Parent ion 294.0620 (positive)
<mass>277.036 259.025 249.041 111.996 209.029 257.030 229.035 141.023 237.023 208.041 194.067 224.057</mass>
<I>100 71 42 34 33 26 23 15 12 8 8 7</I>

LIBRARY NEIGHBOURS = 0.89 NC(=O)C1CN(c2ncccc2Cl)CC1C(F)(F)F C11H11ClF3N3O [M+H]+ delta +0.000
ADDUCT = [M+H]+
FORMULA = C11H11ClF3N3O
PRECURSOR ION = C11H12ClF3N3O+
NEUTRAL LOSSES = H3N (ammonia) to 277.036, CH3NO (formamide (or NH3 + CO)) to 249.041
SMILES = NC(=O)C1CN(c2ccc(Cl)cn2)CC1C(F)(F)F
INSTRUMENT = Bruker timsTOF Pro 2
COLLISION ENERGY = 40 eV
CCS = 155.2
